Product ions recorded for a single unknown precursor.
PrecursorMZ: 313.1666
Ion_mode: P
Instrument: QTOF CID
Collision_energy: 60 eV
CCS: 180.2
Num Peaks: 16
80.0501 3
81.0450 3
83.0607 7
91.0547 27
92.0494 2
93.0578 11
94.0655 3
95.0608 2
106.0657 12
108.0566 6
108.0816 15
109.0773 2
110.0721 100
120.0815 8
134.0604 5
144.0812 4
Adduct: [M+H]+
Molecular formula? C17H20N4O2
Q: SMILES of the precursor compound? O=C1CCC(C(=O)Nc2ccccc2C)CN1c1cnn(C)c1
